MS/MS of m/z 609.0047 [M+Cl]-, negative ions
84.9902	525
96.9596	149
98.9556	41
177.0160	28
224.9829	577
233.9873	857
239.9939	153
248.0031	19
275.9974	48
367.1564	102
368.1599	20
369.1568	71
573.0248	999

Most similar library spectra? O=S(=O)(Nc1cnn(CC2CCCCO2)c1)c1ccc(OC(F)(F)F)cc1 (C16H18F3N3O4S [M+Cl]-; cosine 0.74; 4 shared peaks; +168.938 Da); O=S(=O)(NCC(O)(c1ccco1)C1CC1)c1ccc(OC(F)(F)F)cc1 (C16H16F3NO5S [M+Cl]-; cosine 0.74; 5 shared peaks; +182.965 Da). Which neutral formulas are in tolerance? C14H22ClF2N4O12PS (+0.7 ppm), C23H16FN4O9PS (-1.2 ppm), C24H19Cl2F3N2O5S (+1.6 ppm), C17H27Cl2F2N2O7PS2 (+1.8 ppm); 467 CHNOPSFCl formulas within 5 ppm. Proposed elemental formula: C24H19Cl2F3N2O5S. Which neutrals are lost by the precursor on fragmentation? ClH (hydrogen chloride) to 573.0248. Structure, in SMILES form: O=S(=O)(NC1COCC(n2c3ccc(Cl)cc3c3cc(Cl)ccc32)C1O)c1ccc(OC(F)(F)F)cc1. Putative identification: Anticancer agent 7. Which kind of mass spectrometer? Orbitrap ID-X. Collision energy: stepped or merged NCE 15/20/60.
